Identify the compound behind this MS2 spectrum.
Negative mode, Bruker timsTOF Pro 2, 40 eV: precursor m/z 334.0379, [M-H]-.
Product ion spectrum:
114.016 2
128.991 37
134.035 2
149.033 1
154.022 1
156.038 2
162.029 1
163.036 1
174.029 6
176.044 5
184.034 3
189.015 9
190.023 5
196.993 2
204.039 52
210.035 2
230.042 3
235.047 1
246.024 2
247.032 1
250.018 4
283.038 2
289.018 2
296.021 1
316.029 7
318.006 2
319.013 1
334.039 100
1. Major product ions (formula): 316.029 C13H7ClF4N3-; 204.039 C7H5F3N3O-; 190.023 C6H3F3N3O-; 174.029 C6H3F3N3-; 128.991 C6H3ClF-
2. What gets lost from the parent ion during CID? H2O (water) to 316.029
3. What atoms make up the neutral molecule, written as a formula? C13H10ClF4N3O
4. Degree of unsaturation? 8
5. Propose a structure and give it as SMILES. Cc1c(C(F)(F)F)nn(C)c1NC(=O)c1ccc(F)c(Cl)c1
